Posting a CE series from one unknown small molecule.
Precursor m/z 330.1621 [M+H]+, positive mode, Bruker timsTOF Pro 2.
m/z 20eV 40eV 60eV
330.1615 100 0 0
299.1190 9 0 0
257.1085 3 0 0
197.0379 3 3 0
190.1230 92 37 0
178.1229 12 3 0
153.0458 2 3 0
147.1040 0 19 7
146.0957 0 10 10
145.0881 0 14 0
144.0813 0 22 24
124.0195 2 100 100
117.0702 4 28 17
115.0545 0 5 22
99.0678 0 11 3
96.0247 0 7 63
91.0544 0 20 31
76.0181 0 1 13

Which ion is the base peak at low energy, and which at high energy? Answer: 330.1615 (C18H21FN3O2+) and 124.0195 (C6H3FNO+), respectively.
1. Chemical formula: C18H20FN3O2
2. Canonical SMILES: CN1CCOC(CNC(=O)c2ccncc2F)C1c1ccccc1
